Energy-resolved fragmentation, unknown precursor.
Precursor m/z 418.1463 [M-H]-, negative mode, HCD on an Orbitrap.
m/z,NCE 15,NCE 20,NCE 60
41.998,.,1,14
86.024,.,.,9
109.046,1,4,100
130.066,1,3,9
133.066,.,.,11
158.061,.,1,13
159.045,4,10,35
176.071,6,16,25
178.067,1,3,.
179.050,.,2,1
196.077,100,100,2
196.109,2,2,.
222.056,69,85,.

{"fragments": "176.071 C10H10NO2-, 159.045 C10H7O2-, 158.061 C10H8NO-, 133.066 C9H9O-, 109.046 C7H6F-, 41.998 CNO-", "formula": "C25H22FNO4", "smiles": "CC(Cc1ccccc1F)(NC(=O)OCC1c2ccccc2-c2ccccc21)C(=O)O"}
